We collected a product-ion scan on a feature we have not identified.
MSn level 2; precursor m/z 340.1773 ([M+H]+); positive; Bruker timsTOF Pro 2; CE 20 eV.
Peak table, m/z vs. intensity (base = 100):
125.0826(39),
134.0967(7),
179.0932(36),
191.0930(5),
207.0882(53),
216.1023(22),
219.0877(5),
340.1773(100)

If [M+H]+ is correct, the neutral compound is 340.1773 - 1.0073 = 339.1700 Da.
34 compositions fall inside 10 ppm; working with C18H21N5O2 (+1.5 ppm; RDBE 11).
Interpreting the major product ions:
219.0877 C10H11N4O2+, loss of C8H11N
216.1023 C13H14NO2+, loss of C5H8N4
207.0882 C9H11N4O2+, loss of C9H11N
191.0930 C9H11N4O+, loss of C9H11NO
179.0932 C8H11N4O+, loss of C10H11NO
134.0967 C9H12N+, loss of C9H10N4O2
125.0826 C5H9N4+, loss of C13H13NO2
Everything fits CCc1cccc(N2CC(C(=O)N3CCCn4ncnc43)CC2=O)c1, a C18H21N5O2 molecule.
WARNING: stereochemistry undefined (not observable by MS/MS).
